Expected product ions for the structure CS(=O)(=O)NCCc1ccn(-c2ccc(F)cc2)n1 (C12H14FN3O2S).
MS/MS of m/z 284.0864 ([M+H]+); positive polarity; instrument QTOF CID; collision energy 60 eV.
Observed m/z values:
strong (>30%): 95.0299 109.0455 135.0494 148.0564
medium (5-30%): 74.0158 75.0236 83.0300 89.0394 101.0394 108.0377 115.0550 116.0514 122.0412 133.0455 134.0434 137.0519 146.0448 161.0641 174.0595 175.0671
